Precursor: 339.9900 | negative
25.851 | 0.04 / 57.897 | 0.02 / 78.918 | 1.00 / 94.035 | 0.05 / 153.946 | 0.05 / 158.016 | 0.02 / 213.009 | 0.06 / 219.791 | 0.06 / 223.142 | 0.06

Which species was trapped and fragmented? [M-H]-. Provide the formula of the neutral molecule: C13H10BrF2N3O. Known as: 8-bromo-N-(3,3-difluorocyclobutyl)quinoxaline-6-carboxamide. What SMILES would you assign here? O=C(NC1CC(F)(F)C1)c1cc(Br)c2nccnc2c1. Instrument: Bruker timsTOF Pro 2. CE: 40 eV. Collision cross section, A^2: 186.9.
